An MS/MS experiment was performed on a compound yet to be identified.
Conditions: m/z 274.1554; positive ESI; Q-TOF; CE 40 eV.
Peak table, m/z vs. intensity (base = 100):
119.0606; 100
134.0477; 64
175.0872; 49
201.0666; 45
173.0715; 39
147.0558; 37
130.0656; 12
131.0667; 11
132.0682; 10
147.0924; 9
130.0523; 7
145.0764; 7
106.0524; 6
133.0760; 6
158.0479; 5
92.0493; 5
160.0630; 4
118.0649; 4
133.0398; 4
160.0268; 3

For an [M+H]+ ion, the uncharged species has mass 274.1554 - 1.0073 = 273.1481 Da.
Formula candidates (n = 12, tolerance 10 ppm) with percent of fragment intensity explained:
C8H19N9S -1.1 ppm, 56%
C15H19N3O2 +1.5 ppm, 97%
C10H20ClN7 +4.6 ppm, 61%
C8H16FN9O +7.1 ppm, 79%
Note: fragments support C15H19N3O2 best. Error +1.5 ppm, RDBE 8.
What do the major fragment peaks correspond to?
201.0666 C11H9N2O2+, loss of C4H11N
175.0872 C10H11N2O+, loss of C5H9NO
173.0715 C10H9N2O+, loss of C5H11NO
134.0477 C7H6N2O+, loss of C8H14NO
119.0606 C7H7N2+, loss of C8H13NO2
Fragmentation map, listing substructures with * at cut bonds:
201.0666 *C(=O)c1ccc2[nH]c(=O)n(C3CC3)c2c1
175.0872 *c1ccc2[nH]c(=O)n(C3CC3)c2c1
173.0715 *c1ccc2[nH]c(=O)n(C3CC3)c2c1
134.0477 *c1ccc2[nH]c(=O)n(*)c2c1
The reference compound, CC(C)CNC(=O)c1ccc2[nH]c(=O)n(C3CC3)c2c1, has the formula C15H19N3O2.
